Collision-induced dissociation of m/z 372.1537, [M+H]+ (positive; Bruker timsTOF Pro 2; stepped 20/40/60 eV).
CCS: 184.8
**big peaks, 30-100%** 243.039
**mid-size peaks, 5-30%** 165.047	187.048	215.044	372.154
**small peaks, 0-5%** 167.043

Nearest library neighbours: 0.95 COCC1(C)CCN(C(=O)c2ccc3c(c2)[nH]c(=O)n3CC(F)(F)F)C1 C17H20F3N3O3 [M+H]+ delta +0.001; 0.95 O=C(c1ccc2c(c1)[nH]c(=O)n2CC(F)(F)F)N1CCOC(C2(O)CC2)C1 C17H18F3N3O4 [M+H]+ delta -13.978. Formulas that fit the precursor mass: C12H24ClF2N7S (-1.7 ppm), C17H20F3N3O3 (+2.0 ppm), C25H19F2N (-5.7 ppm); 83 CHNOPSFCl formulas within 10 ppm. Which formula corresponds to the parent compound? C17H20F3N3O3. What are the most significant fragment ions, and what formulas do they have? 243.039 C10H6F3N2O2+; 215.044 C9H6F3N2O+; 187.048 C8H6F3N2+. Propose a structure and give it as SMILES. CCN(CC1CCOC1)C(=O)c1ccc2c(c1)[nH]c(=O)n2CC(F)(F)F. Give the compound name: N-ethyl-2-oxo-N-[(oxolan-3-yl)methyl]-1-(2,2,2-trifluoroethyl)-2,3-dihydro-1H-1,3-benzodiazole-5-carboxamide.
